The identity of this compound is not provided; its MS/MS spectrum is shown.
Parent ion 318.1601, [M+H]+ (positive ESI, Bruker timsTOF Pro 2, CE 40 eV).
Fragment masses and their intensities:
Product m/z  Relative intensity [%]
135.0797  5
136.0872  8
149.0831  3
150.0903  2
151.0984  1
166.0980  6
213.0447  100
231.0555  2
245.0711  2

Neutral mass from [M+H]+: 318.1601 - 1.0073 = 317.1528 Da.
30 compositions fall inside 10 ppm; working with C12H23N5O3S (+2.1 ppm; RDBE 4).
Consistent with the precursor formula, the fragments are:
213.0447 C7H9N4O2S+, loss of C5H15NO
166.0980 C8H12N3O+, loss of C4H12N2O2S
149.0831 C7H9N4+, loss of C5H15NO3S
136.0872 C7H10N3+, loss of C5H14N2O3S
Our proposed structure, COCc1nc2n(n1)CCCC2NS(=O)(=O)N(C)C(C)C, matches the formula C12H23N5O3S.
